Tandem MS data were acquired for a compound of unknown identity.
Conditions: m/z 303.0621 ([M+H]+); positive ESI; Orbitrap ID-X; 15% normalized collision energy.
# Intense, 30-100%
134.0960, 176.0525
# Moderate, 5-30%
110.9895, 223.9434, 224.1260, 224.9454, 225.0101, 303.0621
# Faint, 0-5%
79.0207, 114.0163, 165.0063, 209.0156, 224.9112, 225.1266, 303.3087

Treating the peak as [M+H]+ leaves a neutral of 303.0621 - 1.0073 = 302.0548 Da.
Note: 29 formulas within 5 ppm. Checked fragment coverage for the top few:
C9H13F3N2O4S 0.0 ppm, 83%
C15H14N2OS2 +0.2 ppm, 86%
C7H16ClFN6S2 -0.7 ppm, 81%
C12H15FN2O2S2 -3.6 ppm, 82%
C12H12F2N2O3S +3.8 ppm, 85%
Rather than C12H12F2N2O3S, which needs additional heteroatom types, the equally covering C15H14N2OS2 is selected (+0.2 ppm, RDBE 10).
Candidate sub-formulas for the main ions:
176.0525 C10H10NS+, loss of C5H5NOS
134.0960 C9H12N+, loss of C6H3NOS2
110.9895 C5H3OS+, loss of C10H12N2S
Give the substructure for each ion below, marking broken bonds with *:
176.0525 *C(=S)N1CCCc2ccccc21
134.0960 *N1CCCc2ccccc21
110.9895 *C(=O)c1cccs1
Matched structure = N-(3,4-dihydro-1(2H)-quinolinylcarbothioyl)-2-thiophenecarboxamide, C15H14N2OS2, c1ccc2c(c1)N(C(=S)NC(=O)c1cccs1)CCC2
